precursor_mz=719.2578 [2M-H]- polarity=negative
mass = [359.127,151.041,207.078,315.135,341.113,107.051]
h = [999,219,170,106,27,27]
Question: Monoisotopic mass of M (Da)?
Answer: 360.1321
Question: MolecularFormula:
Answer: C18H20N2O6
Question: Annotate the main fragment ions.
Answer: 359.127 C18H19N2O6-; 315.135 C17H19N2O4-; 207.078 C10H11N2O3-; 151.041 C8H7O3-
Question: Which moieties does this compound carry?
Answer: carboxylic acid, amide, methoxy, carbamate, benzene ring
Question: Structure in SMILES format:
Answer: COc1cc(NC(=O)C2CC=CCC2C(=O)O)ccc1N1CCOC1=O
Question: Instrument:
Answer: Bruker timsTOF Pro 2
Question: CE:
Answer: 20/40/60 eV combined
Question: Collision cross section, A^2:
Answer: 257.7
